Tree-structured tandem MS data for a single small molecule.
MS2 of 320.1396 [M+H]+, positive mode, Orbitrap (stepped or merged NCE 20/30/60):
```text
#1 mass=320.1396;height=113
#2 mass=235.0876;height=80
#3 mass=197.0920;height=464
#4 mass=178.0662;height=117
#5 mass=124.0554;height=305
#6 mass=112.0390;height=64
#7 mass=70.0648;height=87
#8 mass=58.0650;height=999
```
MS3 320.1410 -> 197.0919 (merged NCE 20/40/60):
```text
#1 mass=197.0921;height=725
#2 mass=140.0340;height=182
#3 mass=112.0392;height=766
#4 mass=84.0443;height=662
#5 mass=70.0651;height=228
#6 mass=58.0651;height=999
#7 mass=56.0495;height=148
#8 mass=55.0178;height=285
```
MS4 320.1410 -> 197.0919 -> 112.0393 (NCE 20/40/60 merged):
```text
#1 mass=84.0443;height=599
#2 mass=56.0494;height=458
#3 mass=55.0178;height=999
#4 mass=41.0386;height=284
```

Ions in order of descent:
C16H19FN3O3+ -(C7H6FN)-> C9H13N2O3+ -(C4H7NO)-> C5H6NO2+
- Which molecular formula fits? C16H18FN3O3
- SMILES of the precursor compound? O=C(NCC(=O)N1CCC1)C1CC(=O)N(c2ccc(F)cc2)C1
- Compound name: N-[2-(azetidin-1-yl)-2-oxoethyl]-1-(4-fluorophenyl)-5-oxopyrrolidine-3-carboxamide
